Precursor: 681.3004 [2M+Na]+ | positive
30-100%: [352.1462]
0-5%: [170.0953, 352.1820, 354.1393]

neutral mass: 329.1562
formula: C18H23N3OS
instrument: Bruker timsTOF Pro 2
collision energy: 60 eV
ccs: 253.5
